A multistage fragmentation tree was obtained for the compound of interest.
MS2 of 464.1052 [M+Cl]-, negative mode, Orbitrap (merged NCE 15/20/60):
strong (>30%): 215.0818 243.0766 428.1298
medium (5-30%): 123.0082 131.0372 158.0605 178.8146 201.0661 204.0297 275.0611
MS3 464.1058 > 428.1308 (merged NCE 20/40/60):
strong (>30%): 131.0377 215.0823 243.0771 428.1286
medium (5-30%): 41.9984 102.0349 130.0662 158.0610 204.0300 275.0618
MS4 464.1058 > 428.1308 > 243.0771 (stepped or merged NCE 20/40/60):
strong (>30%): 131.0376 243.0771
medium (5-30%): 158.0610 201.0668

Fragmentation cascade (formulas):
C21H23ClN3O5S- -(ClH)-> C21H22N3O5S- -(C8H11NO2S)-> C13H11N2O3-
Q: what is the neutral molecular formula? C21H23N3O5S
Annotated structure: COc1ccc(-c2c(C)noc2NC(C)=O)cc1S(=O)(=O)N(C)c1ccc(C)cc1
So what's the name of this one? N-(4-{4-METHOXY-3-[METHYL(4-METHYLPHENYL)SULFAMOYL]PHENYL}-3-METHYL-1,2-OXAZOL-5-YL)ACETAMIDE
